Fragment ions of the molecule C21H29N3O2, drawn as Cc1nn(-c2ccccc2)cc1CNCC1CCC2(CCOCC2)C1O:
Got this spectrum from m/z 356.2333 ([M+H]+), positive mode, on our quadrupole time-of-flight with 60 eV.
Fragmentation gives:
strong (>30%): 130.0659 171.0927 [C11H11N2+]
medium (5-30%): 77.0392 [C6H5+] 103.0547 [C8H7+] 104.0520 128.0500 [C9H6N+] 144.0814 156.0691 [C10H8N2+]
weak (<5%): 118.0657 [C8H8N+] 128.0627 155.0614 [C10H7N2+] 170.0842 [C11H10N2+]
